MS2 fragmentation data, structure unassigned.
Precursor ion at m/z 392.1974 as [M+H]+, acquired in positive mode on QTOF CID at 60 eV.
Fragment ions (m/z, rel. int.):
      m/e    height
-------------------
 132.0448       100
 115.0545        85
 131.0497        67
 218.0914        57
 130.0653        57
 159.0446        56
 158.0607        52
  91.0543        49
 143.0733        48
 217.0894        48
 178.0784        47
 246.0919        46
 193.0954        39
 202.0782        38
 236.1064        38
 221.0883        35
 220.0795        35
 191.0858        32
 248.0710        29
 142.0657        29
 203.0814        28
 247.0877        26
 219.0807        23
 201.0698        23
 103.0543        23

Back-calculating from [M+H]+, 392.1974 - 1.0073 yields a neutral mass of 391.1901 Da.
80 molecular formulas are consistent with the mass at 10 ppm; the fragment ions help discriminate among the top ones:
C16H25N9OS -0.4 ppm, 82%
C14H27FN7O3P +1.1 ppm, 89%
C23H25N3O3 +1.4 ppm, 94%
C20H26FN3O4 -1.6 ppm, 77%
C17H26N7O2P +4.0 ppm, 80%
Top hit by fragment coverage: C23H25N3O3 [+1.4 ppm, RDBE 13]
Main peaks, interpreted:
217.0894 C16H11N+, loss of C7H15N2O3
159.0446 C10H7O2+, loss of C13H19N3O
158.0607 C10H8NO+, loss of C13H18N2O2
143.0733 C10H9N+, loss of C13H17N2O3
132.0448 C8H6NO+, loss of C15H20N2O2
131.0497 C9H7O+, loss of C14H19N3O2
130.0653 C9H8N+, loss of C14H18N2O3
115.0545 C9H7+, loss of C14H19N3O3
91.0543 C7H7+, loss of C16H19N3O3; benzyl/tropylium
Interpreted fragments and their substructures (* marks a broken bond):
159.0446 *C(=O)C1=Cc2ccccc2OC1
132.0448 *Cc1cccc(NC(*)=O)c1
131.0497 *C1=Cc2ccccc2OC1
91.0543 *Cc1cccc(*)c1
Confirmed: NC(=O)C1CCN(Cc2cccc(NC(=O)C3=Cc4ccccc4OC3)c2)CC1 (C23H25N3O3).
